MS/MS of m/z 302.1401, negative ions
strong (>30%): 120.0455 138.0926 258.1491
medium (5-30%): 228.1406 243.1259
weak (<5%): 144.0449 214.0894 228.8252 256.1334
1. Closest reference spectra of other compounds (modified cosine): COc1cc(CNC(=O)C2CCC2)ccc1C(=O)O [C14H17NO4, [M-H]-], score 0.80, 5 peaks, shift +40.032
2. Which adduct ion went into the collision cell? [M-H]-
3. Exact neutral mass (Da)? 303.1471
4. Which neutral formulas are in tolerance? C17H21NO4 (+1.0 ppm), C14H22FNO5 (-2.7 ppm), C12H21F4NO3 (+5.3 ppm); 23 CHNOPSFCl formulas within 10 ppm
5. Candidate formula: C17H21NO4
6. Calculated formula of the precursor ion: C17H20NO4-
7. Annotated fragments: 258.1491 C16H20NO2-, 243.1259 C15H17NO2-, 228.1406 C15H18NO-, 138.0926 C8H12NO-, 120.0455 C7H6NO-
8. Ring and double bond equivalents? 8
9. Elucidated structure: COc1cc(CNC(=O)C2CC3CCC2C3)ccc1C(=O)O
10. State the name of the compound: 4-[({bicyclo[2.2.1]heptan-2-yl}formamido)methyl]-2-methoxybenzoic acid
11. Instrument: Bruker timsTOF Pro 2
12. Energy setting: 40 eV
13. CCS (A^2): 183.9
